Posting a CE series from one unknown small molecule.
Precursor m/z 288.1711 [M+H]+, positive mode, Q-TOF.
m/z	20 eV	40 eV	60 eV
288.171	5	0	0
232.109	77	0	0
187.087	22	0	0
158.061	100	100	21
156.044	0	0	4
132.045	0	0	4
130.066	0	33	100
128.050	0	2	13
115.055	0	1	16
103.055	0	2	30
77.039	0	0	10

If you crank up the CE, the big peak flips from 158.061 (C10H8NO+) to 130.066 (C9H8N+).
Which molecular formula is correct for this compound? C16H21N3O2. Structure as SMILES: CC(C)(C)N(CC(N)=O)Cc1cc2ccccc2[nH]c1=O. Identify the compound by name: 2-{tert-butyl[(2-oxo-1,2-dihydroquinolin-3-yl)methyl]amino}acetamide.
